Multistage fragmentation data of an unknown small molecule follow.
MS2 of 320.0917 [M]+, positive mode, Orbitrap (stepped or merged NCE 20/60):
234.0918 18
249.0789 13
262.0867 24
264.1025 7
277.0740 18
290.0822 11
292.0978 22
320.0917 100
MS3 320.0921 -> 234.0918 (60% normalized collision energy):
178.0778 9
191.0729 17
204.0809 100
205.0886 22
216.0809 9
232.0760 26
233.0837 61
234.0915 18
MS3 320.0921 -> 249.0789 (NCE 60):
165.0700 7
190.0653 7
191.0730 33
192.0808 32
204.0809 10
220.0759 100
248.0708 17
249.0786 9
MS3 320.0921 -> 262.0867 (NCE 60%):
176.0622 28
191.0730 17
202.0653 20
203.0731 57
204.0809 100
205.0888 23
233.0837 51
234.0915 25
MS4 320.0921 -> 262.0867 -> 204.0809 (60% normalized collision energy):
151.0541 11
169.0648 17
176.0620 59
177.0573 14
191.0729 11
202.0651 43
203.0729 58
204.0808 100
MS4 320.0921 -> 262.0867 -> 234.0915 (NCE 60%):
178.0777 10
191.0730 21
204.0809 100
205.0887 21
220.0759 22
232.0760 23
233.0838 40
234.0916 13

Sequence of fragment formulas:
C19H14NO4+ -(C3H2O3)-> C16H12NO+
C19H14NO4+ -(C3H3O2)-> C16H11NO2+
C19H14NO4+ -(C2H2O2)-> C17H12NO2+ -(C2H2O2)-> C15H10N+
C19H14NO4+ -(C2H2O2)-> C17H12NO2+ -(CO)-> C16H12NO+
Formula	C19H14NO4+
Class	Protoberberine alkaloids and derivatives
Np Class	Alkaloids; Tyrosine alkaloids
Smiles	c1c2c(cc3c1OCO3)-c1cc3ccc4c(c3c[n+]1CC2)OCO4
Name	Coptisine
Reported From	Fumaria capreolata, Coptis japonica, Chelidonium majus, Coptis chinensis, among others
